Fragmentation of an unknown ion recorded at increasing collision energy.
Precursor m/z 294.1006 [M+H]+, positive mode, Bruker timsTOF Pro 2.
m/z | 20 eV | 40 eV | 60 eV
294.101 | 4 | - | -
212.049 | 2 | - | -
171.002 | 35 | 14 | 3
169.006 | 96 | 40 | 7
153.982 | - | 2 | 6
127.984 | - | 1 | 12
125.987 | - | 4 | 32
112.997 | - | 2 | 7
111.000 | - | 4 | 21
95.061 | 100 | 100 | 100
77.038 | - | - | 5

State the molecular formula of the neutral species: C14H16ClN3O2. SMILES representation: COc1ccc(Cl)cc1C(=O)N(C)Cc1cnn(C)c1.
